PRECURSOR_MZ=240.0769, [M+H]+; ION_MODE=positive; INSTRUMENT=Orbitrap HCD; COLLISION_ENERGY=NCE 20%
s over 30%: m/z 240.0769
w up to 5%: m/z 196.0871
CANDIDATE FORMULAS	C5H11ClFN7O (-0.6 ppm), C13H9N3O2 (+0.6 ppm), C10H13ClF3N (+3.2 ppm), C7H15Cl2N5 (-3.5 ppm), C10H10FN3O3 (-4.2 ppm); 7 CHNOPSFCl formulas within 5 ppm
FORMULA	C13H9N3O2
FRAGMENTS	196.0871 C12H10N3+
RDBE	11
NAME	7-phenylpyrazolo[1,5-a]pyrimidine-2-carboxylic acid
SMILES	c1cc(-c2ccccc2)n2nc(C(=O)O)cc2n1
